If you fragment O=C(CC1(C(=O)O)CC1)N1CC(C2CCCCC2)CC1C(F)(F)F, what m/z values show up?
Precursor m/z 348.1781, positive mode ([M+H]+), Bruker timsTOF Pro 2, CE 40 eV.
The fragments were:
peak 81.0331 / 33
peak 83.0853 / 10
peak 98.0213 / 12
peak 98.0601 / 7
peak 99.0441 / 29
peak 111.0442 / 8
peak 126.0553 / 63
peak 163.0733 / 8
peak 220.1317 / 10
peak 222.1471 / 31
peak 302.1732 / 55
peak 330.1682 / 100
